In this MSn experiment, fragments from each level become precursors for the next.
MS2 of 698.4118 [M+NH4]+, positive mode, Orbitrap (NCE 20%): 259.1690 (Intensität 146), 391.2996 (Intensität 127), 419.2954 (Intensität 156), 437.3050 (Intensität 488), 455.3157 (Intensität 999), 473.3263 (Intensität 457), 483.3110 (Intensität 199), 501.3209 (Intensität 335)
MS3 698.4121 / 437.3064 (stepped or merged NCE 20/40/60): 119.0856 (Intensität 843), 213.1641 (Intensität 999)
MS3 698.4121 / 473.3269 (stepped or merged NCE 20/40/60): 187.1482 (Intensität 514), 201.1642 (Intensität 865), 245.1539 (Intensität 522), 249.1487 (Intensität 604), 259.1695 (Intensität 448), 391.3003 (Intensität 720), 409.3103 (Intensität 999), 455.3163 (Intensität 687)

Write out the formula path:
C36H60NO12+, minus C7H19NO9 gives C29H41O3+
C36H60NO12+, minus C7H15NO7 gives C29H45O5+
Formula: C36H56O12
Smiles: CC1CCC2(C(=O)OC3OC(CO)C(O)C(O)C3O)CCC3(C)C(=CCC4C5(C)CC(O)C(O)C(C)(C(=O)O)C5CCC43C)C2C1(C)O
Name: Suavissimoside R1
Main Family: Rosaceae
